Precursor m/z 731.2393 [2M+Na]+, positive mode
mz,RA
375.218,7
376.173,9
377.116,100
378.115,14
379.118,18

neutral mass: 354.1247
formula: C19H19ClN4O
precursor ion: C38H38Cl2N8NaO2+
instrument: Bruker timsTOF Pro 2
collision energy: 60 eV
ccs: 265.8
